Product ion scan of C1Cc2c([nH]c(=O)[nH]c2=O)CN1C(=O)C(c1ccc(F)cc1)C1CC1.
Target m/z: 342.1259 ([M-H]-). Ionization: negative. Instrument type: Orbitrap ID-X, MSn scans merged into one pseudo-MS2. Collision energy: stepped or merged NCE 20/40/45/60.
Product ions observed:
41.9984|93,93.0459|2,123.0564|9,137.0357|21,138.0435|11,162.0309|8,164.0465|100,165.0539|4,166.0621|54,342.1258|68
